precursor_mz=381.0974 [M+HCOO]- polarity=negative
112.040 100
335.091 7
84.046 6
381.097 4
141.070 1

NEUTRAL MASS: 336.0989
FORMULA: C15H17ClN4O3
SMILES: CNC(=O)C1CC(=O)N(C2CN(C(=O)c3ccc(Cl)cn3)C2)C1
INSTRUMENT: Bruker timsTOF Pro 2
COLLISION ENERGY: 20/40/60 eV combined
CCS: 187.8
